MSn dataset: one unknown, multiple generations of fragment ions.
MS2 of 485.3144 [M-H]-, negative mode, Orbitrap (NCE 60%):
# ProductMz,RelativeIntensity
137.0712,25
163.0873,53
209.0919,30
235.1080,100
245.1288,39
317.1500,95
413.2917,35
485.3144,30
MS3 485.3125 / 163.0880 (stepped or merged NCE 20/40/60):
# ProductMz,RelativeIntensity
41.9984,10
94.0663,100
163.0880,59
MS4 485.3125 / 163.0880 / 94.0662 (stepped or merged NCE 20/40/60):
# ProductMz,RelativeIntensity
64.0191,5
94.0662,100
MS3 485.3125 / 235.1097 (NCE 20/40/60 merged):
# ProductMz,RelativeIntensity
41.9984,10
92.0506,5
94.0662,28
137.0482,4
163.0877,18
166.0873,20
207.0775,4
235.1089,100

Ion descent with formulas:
C27H41N4O4-, minus C18H30N2O3 gives C9H11N2O-, minus C3H3NO gives C6H8N-
C27H41N4O4-, minus C15H26N2O gives C12H15N2O3-
Give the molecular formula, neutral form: C27H42N4O4. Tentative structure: CCOC(=O)c1c(C)[nH]c(C(=O)N2CCC(CC(=O)N3CCN(C4CCCCC4)CC3)CC2)c1C.
